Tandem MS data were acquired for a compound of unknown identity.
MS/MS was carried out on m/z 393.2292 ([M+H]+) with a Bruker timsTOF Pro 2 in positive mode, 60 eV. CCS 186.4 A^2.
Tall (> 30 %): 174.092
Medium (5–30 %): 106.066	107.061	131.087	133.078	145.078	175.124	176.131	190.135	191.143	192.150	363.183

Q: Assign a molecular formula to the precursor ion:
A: C23H29N4O2+
Q: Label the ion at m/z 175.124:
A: C11H15N2+
Q: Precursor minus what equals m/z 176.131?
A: C12H13N2O2
Q: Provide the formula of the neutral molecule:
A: C23H28N4O2
Q: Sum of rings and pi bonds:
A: 12
Q: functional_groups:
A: amide, lactam, aniline nitrogen, benzene ring, pyridine, piperidine
Q: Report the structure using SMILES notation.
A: c1cc(N2CCCC2=O)ccc1CC(=O)NCc1ccnc(N2CCCCC2)c1
